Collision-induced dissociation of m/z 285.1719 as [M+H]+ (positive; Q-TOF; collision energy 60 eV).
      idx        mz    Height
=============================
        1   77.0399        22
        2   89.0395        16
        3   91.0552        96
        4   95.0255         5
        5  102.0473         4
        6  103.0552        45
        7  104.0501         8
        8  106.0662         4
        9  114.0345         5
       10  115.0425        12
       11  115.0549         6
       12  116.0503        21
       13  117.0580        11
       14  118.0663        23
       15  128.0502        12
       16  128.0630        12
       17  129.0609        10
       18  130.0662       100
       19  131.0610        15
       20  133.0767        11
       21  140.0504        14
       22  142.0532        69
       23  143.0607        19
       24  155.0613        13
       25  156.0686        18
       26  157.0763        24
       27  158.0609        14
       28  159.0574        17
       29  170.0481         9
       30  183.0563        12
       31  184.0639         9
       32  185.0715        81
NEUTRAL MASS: 284.1637
FORMULA: C16H20N4O
RDBE: 9
SMILES: Cc1ccccc1-n1cc(C(=O)N(C)C2CCNC2)cn1
NAME: N-methyl-1-(2-methylphenyl)-N-(pyrrolidin-3-yl)-1H-pyrazole-4-carboxamide
